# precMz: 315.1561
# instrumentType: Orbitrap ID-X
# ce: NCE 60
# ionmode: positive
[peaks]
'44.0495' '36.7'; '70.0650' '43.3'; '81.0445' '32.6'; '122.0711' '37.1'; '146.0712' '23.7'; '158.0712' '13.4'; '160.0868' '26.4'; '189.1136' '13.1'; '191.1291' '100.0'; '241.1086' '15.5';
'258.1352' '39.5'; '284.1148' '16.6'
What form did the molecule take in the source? [M+H]+
Exact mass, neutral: 314.1491
Which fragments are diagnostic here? 70.0650 = pyrrolinium (proline/pyrrolidine immonium)
What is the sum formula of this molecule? C15H18N6O2
Suggested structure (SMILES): Cn1c(=O)cc(N2CC3CN(c4ccncn4)CC3C2)[nH]c1=O
